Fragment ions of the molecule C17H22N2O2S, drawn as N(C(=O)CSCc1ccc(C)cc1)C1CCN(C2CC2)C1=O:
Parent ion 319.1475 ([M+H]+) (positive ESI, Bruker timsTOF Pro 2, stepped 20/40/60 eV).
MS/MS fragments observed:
105.070 (100, C8H9+), 141.103 (29, C7H13N2O+), 319.149 (12, C17H23N2O2S+), 79.055 (8, C6H7+), 77.039 (7, C6H5+), 103.055 (7, C8H7+), 301.138 (3, C17H21N2OS+)
Ion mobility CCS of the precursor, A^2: 167.5
